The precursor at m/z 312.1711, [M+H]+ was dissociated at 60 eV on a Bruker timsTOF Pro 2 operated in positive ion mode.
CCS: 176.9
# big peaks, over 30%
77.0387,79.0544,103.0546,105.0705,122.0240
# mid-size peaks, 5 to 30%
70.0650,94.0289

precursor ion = C18H22N3O2+
formula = C18H21N3O2
rdbe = 10
groups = amide; tertiary amine; benzene ring; pyridine; pyrrolidine
smiles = CC(c1ccccc1)N1CCC(NC(=O)c2ccc(O)nc2)C1
